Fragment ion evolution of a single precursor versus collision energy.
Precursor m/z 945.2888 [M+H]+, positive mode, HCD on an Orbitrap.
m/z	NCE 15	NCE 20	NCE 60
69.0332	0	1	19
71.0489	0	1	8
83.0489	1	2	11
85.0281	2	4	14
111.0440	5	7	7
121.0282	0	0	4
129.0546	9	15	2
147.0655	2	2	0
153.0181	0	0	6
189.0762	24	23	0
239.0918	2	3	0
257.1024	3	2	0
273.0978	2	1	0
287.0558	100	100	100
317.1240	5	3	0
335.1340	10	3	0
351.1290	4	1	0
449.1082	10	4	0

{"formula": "C41H52O25", "class": "Phenylpropanoids and polyketides > Flavonoids > Flavonoid glycosides", "smiles": "CC(=O)OC1C(C)OC(OC2C(Oc3c(-c4ccc(O)cc4)oc4cc(OC5OC(CO)C(O)C(O)C5O)cc(O)c4c3=O)OC(COC3OC(C)C(O)C(O)C3O)C(O)C2O)C(O)C1O"}
